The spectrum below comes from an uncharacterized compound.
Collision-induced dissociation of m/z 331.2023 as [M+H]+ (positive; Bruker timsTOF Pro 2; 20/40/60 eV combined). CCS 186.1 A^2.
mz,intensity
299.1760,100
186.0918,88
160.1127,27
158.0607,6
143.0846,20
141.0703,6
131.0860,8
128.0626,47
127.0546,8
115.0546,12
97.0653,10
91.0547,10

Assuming [M+H]+, subtracting the adduct gives 331.2023 - 1.0073 = 330.1950 Da for the neutral.
With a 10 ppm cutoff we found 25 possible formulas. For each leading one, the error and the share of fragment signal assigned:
C10H28FN6O3P +1.7 ppm, 65%
C19H26N2O3 +2.1 ppm, 94%
C9H24F2N8O3 +3.3 ppm, 71%
Formula C19H26N2O3 matches the most product ion signal (+2.1 ppm, 8 rings plus double bonds).
Interpreting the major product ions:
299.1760 C18H23N2O2+, loss of methanol (CH4O)
186.0918 C12H12NO+, loss of C7H15NO2
160.1127 C11H14N+, loss of C8H13NO3
143.0846 C11H11+, loss of C8H16N2O3
131.0860 C10H11+, loss of C9H16N2O3
128.0626 C10H8+, loss of C9H19N2O3
115.0546 C9H7+, loss of C10H20N2O3
97.0653 C6H9O+, loss of C13H18N2O2
91.0547 C7H7+, loss of C12H20N2O3
Annotation: COC1(CNC(=O)N2CCC=C(c3ccccc3)C2)CCOCC1, C19H26N2O3
